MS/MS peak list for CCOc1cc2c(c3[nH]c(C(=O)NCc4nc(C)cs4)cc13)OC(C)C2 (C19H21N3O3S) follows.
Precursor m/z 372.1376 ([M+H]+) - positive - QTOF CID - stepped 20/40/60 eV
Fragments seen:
High (> 30 %): 187.064 [C11H9NO2+], 216.103 [C13H14NO2+], 244.098 [C14H14NO3+]. Mid (5–30 %): 155.028 [C6H7N2OS+], 372.139 [C19H22N3O3S+]. Low (≤ 5 %): 112.022 [C5H6NS+], 130.066 [C9H8N+], 160.053, 161.060, 260.116.
Collision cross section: 197.4
